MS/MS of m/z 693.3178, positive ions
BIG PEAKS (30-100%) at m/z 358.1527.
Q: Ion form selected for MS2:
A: [2M+Na]+
Q: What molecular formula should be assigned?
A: C20H21N3O2
Q: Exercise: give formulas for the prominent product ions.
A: 358.1527 C20H21N3NaO2+
Q: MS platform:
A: Bruker timsTOF Pro 2
Q: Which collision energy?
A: 60 eV
Q: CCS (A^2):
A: 262.9
